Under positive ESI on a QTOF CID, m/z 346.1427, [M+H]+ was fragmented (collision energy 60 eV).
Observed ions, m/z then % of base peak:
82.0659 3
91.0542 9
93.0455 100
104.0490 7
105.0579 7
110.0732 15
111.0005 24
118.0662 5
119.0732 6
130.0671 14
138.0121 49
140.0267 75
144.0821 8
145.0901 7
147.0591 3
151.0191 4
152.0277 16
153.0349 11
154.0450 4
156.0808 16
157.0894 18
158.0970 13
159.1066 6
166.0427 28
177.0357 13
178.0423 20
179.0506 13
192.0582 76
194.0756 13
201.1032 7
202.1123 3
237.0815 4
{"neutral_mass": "345.1356", "precursor_ion": "C17H21ClN5O+", "fragments": "192.0582 C11H11ClN+; 140.0267 C7H7ClN+; 93.0455 C5H5N2+", "formula": "C17H20ClN5O", "rdbe": "10", "groups": "aniline nitrogen; urea; benzene ring; pyrrolidine; aryl chloride", "smiles": "O=C(NCc1cnccn1)NCC1CCN(c2ccc(Cl)cc2)C1"}
